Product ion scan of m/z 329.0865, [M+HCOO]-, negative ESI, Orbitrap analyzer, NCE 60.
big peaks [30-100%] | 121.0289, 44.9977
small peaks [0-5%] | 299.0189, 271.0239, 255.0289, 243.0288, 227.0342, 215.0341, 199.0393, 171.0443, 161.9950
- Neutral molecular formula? C13H16O7
- What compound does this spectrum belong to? Helicide
- Inferred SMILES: O=Cc1ccc(OC2OC(CO)C(O)C(O)C2O)cc1
